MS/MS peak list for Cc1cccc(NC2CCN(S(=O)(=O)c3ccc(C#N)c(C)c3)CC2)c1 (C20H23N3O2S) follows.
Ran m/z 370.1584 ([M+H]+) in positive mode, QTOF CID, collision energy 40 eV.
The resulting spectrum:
82.066 3
83.073 5
89.039 8
93.058 3
108.081 15
116.050 100
134.060 5
144.056 24
180.012 51
209.039 9
263.086 10
CCS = 194.2
